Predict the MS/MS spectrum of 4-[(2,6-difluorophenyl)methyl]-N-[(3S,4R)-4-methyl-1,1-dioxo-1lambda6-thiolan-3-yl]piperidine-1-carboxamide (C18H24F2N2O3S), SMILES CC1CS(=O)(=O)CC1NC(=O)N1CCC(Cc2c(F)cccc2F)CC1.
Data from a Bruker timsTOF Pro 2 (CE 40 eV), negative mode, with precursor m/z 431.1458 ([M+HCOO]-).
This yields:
78.9855		100
279.1318		47
385.1393		41
63.9619		18
321.1779		8
84.0094		4
337.1140		3
385.1776		2
Ion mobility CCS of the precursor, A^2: 203.5
